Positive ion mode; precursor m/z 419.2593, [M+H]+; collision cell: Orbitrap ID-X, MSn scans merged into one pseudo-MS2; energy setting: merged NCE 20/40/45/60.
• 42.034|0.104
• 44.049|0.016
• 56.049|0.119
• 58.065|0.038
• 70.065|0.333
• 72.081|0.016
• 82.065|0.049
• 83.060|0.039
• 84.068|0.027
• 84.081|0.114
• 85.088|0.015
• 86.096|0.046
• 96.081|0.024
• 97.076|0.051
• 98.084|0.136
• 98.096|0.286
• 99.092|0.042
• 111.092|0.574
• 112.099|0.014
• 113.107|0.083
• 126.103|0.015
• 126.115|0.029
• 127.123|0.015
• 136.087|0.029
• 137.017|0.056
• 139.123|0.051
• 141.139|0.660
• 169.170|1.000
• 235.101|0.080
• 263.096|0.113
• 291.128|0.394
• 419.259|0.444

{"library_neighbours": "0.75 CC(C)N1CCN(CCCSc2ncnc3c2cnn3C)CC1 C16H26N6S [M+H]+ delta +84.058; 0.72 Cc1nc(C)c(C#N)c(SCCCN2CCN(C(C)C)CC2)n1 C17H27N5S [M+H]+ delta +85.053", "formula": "C21H34N6OS", "fragments": "291.128 C14H19N4OS+, 169.170 C10H21N2+, 141.139 C8H17N2+, 111.092 C6H11N2+, 98.096 C6H12N+, 98.084 C5H10N2+, 70.065 C4H8N+, 56.049 C3H6N+", "groups": "tertiary amine, piperazine, thiophene", "smiles": "N1(C(C)C)CCN(CCCN2CCN(Cc3nc(-c4cccs4)no3)CC2)CC1"}
